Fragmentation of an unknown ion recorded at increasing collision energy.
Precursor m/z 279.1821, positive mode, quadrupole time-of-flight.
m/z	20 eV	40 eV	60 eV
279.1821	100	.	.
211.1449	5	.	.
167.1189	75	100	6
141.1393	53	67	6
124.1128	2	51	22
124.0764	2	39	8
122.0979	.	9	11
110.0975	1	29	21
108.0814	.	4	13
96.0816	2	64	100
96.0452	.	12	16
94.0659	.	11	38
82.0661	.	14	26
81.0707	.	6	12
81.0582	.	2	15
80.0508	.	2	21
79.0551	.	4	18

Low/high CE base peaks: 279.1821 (C14H23N4O2+) / 96.0816 (C6H10N+).
Which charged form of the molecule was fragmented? [M+H]+. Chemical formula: C14H22N4O2. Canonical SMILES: CN1CCC2CCN(C(=O)NCc3cc(C)no3)C2C1.
